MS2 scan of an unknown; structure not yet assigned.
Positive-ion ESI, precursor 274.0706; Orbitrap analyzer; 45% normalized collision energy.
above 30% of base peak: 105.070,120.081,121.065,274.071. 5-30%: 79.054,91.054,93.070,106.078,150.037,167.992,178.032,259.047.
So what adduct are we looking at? [M+H]+
Mass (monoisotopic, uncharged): 273.0624
Which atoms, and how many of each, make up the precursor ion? C15H13FNOS+
Interpreted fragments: 106.078 C8H10+, 105.070 C8H9+, 91.054 C7H7+
Any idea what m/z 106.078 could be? C8H10+
Identify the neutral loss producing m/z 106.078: C7H3FNOS
Best-fit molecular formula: C15H12FNOS
Unsaturation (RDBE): 10
Classification: Organoheterocyclic compounds > Benzothiazoles
functional_groups: benzene ring, aryl fluoride
Enter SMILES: Cc1ccc(C)c(-n2sc3cc(F)ccc3c2=O)c1
